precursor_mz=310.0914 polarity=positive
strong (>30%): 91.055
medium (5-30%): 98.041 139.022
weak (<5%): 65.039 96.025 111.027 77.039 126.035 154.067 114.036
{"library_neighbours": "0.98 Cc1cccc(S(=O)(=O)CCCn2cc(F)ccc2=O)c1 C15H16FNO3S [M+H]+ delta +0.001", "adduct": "[M+H]+", "candidate_formulas": "C15H14ClF2N3 (-1.0 ppm), C15H16FNO3S (+2.0 ppm), C14H15NO7 (-2.4 ppm), C13H15F4NOS (+10.0 ppm); 49 CHNOPSFCl formulas within 10 ppm", "formula": "C15H16FNO3S", "precursor_ion": "C15H17FNO3S+", "fragments": "139.022 C7H7OS+; 98.041 C5H5FN+; 96.025 C5H3FN+; 91.055 C7H7+", "smiles": "c1cc(=O)n(CCCS(=O)(=O)c2ccc(C)cc2)cc1F", "instrument": "Bruker timsTOF Pro 2", "collision_energy": "60 eV", "ccs": "166.2"}
